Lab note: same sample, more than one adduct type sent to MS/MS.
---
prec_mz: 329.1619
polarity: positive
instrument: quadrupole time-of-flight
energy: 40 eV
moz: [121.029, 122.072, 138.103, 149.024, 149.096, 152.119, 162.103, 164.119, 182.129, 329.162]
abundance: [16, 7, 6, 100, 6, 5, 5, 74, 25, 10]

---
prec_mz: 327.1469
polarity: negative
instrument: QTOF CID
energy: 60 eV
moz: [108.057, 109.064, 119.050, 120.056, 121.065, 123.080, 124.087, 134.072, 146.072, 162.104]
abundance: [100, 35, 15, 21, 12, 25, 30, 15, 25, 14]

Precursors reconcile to 328.1546 from 329.1619 as [M+H]+; 328.1542 from 327.1469 as [M-H]-.
formula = C17H20N4O3
fragments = from the [M-H]- precursor, 146.072 C8H8N3-; 134.072 C7H8N3-; 124.087 C6H10N3-; 120.056 C6H6N3-; 108.057 C5H6N3-
smiles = CC(C)c1nc2n(n1)CC(NC(=O)c1cccc(C(=O)O)c1)CC2
name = 3-{[2-(propan-2-yl)-5H,6H,7H,8H-[1,2,4]triazolo[1,5-a]pyridin-6-yl]carbamoyl}benzoic acid
